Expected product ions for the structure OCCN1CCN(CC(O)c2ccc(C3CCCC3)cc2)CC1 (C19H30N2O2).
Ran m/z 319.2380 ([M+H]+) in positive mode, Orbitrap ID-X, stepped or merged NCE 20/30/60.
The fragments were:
Mass | rel. int.
:-: | :-:
319.2378 | 0.59
301.2273 | 1.00
173.1325 | 0.19
119.0853 | 0.10
105.0696 | 0.17
100.0754 | 0.21
97.0758 | 0.17
69.0696 | 0.14
